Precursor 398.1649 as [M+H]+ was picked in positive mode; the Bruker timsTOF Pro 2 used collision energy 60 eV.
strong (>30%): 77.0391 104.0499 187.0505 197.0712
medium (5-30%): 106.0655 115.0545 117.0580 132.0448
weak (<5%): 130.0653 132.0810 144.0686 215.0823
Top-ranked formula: C20H23N5O2S. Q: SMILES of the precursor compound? CCOc1cn(-c2ccccc2)nc1C(=O)N1CCN(c2nc(C)cs2)CC1. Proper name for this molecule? 1-(4-ethoxy-1-phenyl-1H-pyrazole-3-carbonyl)-4-(4-methyl-1,3-thiazol-2-yl)piperazine.
